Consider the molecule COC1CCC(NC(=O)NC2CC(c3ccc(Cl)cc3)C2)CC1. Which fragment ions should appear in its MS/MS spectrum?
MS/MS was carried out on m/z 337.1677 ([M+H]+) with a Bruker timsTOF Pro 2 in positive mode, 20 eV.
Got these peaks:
Intense, >30%	337.169 [C18H26ClN2O2+]; 305.142 [C17H22ClN2O+]; 130.123 [C7H16NO+]
Moderate, 5-30%	225.080 [C11H14ClN2O+]; 165.047 [C10H10Cl+]; 98.097 [C6H12N+]; 81.071 [C6H9+]
Faint, <5%	182.074 [C10H13ClN+]
